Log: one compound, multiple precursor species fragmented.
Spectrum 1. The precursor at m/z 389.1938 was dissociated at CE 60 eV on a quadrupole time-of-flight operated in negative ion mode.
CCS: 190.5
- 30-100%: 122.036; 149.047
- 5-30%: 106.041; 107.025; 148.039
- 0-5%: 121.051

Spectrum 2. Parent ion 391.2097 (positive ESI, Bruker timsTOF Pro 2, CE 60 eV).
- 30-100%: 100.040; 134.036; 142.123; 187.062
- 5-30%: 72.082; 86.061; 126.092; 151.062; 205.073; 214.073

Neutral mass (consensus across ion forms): 390.2011 from 389.1938 as [M-H]-; 390.2024 from 391.2097 as [M+H]+
Determine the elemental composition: C18H26N6O4
Assign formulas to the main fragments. from the [M-H]- precursor, 149.047 C6H5N4O-, 121.051 C5H5N4-, 106.041 C5H4N3-
Compound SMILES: CC(NC(=O)CCC(=O)Nc1ccc2[nH]c(=O)[nH]c2n1)C(C)N1CCOCC1
